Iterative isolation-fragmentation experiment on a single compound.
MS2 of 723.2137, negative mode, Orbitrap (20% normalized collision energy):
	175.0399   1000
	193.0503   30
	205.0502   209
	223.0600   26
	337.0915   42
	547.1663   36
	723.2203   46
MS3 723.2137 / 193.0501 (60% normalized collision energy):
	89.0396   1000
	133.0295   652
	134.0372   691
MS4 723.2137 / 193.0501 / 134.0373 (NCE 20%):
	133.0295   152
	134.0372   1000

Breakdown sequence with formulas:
C33H39O18-, minus C23H30O14 gives C10H9O4-, minus C2H3O2 gives C8H6O2-
Q: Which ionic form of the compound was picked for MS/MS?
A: [M-H]-
Q: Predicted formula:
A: C33H40O18
Q: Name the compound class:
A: Hydroxycinnamic acids and derivatives
Q: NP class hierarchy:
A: Shikimates and Phenylpropanoids; Phenylpropanoids (C6-C3)
Q: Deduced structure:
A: COc1cc(C=CC(=O)OC2C(OC(=O)C=Cc3cc(OC)c(O)c(OC)c3)OC(COC3OC(CO)C(O)C(O)C3O)C(O)C2O)ccc1O
Q: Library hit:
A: 1-Sinapoyl-2-feruloylgentiobiose
Q: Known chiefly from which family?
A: Brassicaceae
